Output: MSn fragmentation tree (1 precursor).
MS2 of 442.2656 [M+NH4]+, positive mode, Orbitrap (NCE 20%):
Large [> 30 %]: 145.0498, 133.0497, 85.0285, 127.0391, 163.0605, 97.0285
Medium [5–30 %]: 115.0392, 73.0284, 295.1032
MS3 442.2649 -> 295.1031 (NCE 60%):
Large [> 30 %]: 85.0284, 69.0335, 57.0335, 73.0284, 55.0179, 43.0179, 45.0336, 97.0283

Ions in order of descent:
C19H40NO10+ -(C8H21NO)-> C11H19O9+
State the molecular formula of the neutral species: C19H36O10. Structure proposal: CCCCCCCCOC1OC(COC2OCC(O)C(O)C2O)C(O)C(O)C1O. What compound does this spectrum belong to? (2R,3R,4S,5S,6R)-2-octoxy-6-[[(2S,3R,4S,5R)-3,4,5-trihydroxyoxan-2-yl]oxymethyl]oxane-3,4,5-triol. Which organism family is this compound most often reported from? Crassulaceae.
